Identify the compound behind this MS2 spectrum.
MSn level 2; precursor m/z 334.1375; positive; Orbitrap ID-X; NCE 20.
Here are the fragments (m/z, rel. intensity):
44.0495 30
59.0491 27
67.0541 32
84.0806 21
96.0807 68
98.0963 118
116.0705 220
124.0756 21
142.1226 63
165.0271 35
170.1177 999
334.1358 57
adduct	[M+H]+
formula	C14H18F3N3O3
groups	amide, piperidine, pyrimidine, trifluoromethyl
smiles	c1(OC2CCN(C(=O)COCC)CC2)nccc(C(F)(F)F)n1
